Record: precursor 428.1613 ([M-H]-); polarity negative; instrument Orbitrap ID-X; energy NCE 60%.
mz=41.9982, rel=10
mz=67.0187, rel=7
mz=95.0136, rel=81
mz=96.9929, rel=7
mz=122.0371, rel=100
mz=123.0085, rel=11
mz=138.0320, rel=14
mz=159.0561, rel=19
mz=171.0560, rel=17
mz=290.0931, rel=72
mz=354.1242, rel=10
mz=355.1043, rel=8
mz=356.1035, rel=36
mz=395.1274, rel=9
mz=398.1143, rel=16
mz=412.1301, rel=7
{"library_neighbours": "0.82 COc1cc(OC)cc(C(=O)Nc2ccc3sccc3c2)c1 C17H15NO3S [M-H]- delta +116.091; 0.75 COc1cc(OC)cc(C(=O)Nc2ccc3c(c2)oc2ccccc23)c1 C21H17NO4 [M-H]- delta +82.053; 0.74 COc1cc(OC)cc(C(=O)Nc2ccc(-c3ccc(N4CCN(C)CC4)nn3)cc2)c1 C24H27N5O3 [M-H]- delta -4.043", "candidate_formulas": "C25H23N3O4 (-0.7 ppm), C18H23N9O2S (-2.2 ppm), C19H29Cl2N5O2 (-2.9 ppm), C12H28ClF4N7OS (-3.5 ppm); 82 CHNOPSFCl formulas within 5 ppm", "formula": "C25H23N3O4", "precursor_ion": "C25H22N3O4-", "smiles": "COc1cc(OC)cc(C(=O)Nc2ccc(-n3c(C)nc4ccccc4c3=O)cc2C)c1"}
